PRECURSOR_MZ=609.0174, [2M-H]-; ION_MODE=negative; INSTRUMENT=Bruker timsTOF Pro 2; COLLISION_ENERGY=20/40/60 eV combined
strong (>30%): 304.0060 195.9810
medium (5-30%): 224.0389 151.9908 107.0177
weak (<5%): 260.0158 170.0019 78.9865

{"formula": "C11H12ClNO5S", "smiles": "CC(C(=O)Nc1cc(Cl)cc(C(=O)O)c1)S(C)(=O)=O"}
